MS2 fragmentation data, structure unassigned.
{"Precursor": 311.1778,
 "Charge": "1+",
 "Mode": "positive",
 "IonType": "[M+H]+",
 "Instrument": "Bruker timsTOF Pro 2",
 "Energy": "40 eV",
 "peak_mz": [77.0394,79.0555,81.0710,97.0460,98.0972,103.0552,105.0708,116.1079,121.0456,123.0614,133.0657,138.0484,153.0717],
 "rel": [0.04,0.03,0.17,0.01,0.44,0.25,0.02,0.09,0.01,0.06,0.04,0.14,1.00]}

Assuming [M+H]+, subtracting the adduct gives 311.1778 - 1.0073 = 310.1705 Da for the neutral.
Accurate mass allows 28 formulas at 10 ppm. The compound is C16H23FN2O3 (+4.0 ppm, 6 rings plus double bonds).
The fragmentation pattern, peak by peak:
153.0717 C9H10FO+, loss of C7H14N2O2
138.0484 C8H7FO+, loss of C8H17N2O2
123.0614 C8H8F+, loss of C8H16N2O3
116.1079 C6H14NO+, loss of C10H10FNO2
98.0972 C6H12N+, loss of C10H12FNO3
81.0710 C6H9+, loss of C10H15FN2O3
What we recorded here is 3-[1-(2-fluoro-6-methoxyphenyl)ethyl]-1-(2-hydroxycyclohexyl)urea, with formula C16H23FN2O3 and SMILES COc1cccc(F)c1C(C)NC(=O)NC1CCCCC1O.
